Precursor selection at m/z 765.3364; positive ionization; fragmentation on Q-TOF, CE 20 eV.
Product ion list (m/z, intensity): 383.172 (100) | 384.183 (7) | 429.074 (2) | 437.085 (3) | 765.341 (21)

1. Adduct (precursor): [2M+H]+
2. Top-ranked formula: C20H22N4O4
3. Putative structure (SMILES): O=C(NCC(=O)N1CCCC1C(=O)NC1CC1)c1cnc2ccccc2c1O
4. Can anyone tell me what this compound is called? N-{2-[2-(cyclopropylcarbamoyl)pyrrolidin-1-yl]-2-oxoethyl}-4-hydroxyquinoline-3-carboxamide
